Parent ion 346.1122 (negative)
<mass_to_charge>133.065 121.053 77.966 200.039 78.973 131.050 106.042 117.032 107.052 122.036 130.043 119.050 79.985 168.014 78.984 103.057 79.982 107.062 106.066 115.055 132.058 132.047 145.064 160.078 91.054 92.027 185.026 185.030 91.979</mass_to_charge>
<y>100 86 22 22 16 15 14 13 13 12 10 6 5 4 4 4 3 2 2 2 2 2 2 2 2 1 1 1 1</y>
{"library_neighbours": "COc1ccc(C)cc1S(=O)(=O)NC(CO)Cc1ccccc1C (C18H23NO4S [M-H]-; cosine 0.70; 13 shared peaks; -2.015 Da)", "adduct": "[M-H]-", "neutral_mass": "347.1191", "formula": "C18H21NO4S", "rdbe": "9", "groups": "methoxy, sulfonamide, benzene ring", "smiles": "COc1ccc(C)cc1S(=O)(=O)NCC1CCOc2ccccc21", "name": "N-[(3,4-dihydro-2H-1-benzopyran-4-yl)methyl]-2-methoxy-5-methylbenzene-1-sulfonamide", "instrument": "Bruker timsTOF Pro 2", "collision_energy": "60 eV", "ccs": "183.3"}
